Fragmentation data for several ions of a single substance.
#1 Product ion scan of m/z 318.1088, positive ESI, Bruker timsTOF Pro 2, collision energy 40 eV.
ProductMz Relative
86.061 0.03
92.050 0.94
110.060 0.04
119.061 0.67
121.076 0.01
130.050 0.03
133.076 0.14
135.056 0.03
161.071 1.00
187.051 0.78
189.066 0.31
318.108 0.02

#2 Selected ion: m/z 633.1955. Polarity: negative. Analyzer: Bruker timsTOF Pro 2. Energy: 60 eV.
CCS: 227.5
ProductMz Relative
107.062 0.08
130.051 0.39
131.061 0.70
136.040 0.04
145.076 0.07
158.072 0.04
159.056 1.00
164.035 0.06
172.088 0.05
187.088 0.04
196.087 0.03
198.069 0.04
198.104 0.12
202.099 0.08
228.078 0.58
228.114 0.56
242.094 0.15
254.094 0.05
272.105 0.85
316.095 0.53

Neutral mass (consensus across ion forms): 317.1015 from 318.1088 as [M+H]+, 317.1014 from 633.1955 as [2M-H]-
Formula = C15H15N3O5
Fragments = from the [M+H]+ precursor, 189.066 C10H9N2O2+, 187.051 C10H7N2O2+, 161.071 C9H9N2O+, 133.076 C8H9N2+, 119.061 C7H7N2+
Smiles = Cc1ccn2c(=O)c(C(=O)N3CCOC(C(=O)O)C3)cnc2c1
